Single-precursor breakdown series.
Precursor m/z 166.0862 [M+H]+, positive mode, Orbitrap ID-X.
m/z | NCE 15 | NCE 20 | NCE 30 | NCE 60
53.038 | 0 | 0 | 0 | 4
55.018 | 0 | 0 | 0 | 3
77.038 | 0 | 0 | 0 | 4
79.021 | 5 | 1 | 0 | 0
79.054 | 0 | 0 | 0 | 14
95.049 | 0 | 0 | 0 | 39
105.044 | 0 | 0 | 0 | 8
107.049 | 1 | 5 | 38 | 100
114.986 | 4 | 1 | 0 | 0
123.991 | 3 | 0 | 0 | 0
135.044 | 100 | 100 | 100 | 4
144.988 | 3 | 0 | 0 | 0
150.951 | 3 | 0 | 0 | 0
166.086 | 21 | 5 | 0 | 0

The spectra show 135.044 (C8H7O2+) as the strongest signal at low energy, with 107.049 (C7H7O+) taking its place at high energy.
formula	C9H11NO2
smiles	CNCc1ccc(C(=O)O)cc1
